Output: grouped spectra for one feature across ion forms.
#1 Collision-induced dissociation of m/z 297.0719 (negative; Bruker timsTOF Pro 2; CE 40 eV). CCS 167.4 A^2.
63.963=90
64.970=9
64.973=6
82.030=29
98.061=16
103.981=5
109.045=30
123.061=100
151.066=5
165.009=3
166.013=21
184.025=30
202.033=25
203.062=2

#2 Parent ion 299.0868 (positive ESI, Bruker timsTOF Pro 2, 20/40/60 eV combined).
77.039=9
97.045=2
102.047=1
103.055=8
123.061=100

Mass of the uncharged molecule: 298.0792 from 297.0719 as [M-H]-, 298.0795 from 299.0868 as [M+H]+.
{"formula": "C13H15FN2O3S", "fragments": "from the [M+H]+ precursor, 123.061 C8H8F+; 103.055 C8H7+", "smiles": "Cc1cc(CNS(=O)(=O)Cc2nocc2C)ccc1F"}
